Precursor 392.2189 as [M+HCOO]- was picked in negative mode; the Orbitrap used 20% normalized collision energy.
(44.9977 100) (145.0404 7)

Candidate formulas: C17H31F2N3S (+0.1 ppm), C19H29N3O3 (-0.6 ppm), C12H29N9OS (-2.5 ppm), C14H29F4N3O2 (+3.2 ppm), C16H30FN3O4 (-3.9 ppm); 10 CHNOPSFCl formulas within 5 ppm
Formula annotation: C19H29N3O3
Any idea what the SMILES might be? Cc1ccc(CNC(=O)NC2CCC3(CCOCC3)CC2)c(=O)n1C
